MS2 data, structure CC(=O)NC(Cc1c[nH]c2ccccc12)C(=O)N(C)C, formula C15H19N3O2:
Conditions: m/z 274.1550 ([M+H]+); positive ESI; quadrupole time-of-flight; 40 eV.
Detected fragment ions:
over 30%:
132.078	159.092 [C10H11N2+]
5 to 30%:
130.064 [C9H8N+]	131.071 [C9H9N+]	132.082 [C9H10N+]	142.066 [C10H8N+]	169.073	170.060 [C11H8NO+]
up to 5%:
160.087
